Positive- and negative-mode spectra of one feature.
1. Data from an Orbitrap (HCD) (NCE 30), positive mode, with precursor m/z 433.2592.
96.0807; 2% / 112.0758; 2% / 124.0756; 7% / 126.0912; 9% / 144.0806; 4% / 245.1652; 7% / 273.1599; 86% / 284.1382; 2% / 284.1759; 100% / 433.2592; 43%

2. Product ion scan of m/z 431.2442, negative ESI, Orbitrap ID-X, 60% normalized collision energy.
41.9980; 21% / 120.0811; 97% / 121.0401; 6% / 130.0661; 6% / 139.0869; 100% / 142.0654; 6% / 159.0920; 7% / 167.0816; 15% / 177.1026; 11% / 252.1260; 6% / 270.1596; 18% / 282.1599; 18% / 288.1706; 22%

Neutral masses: 432.2519 from 433.2592 as [M+H]+, 432.2515 from 431.2442 as [M-H]-.
{"formula": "C26H32N4O2", "fragments": "from the [M-H]- precursor, 288.1706 C16H22N3O2-; 270.1596 C16H20N3O-; 139.0869 C7H11N2O-; 120.0811 C8H10N-; 41.9980 CNO-", "smiles": "Cc1cc(C)cc(NC(=O)CN2CCC(C(=O)NCCc3c[nH]c4ccccc34)CC2)c1"}
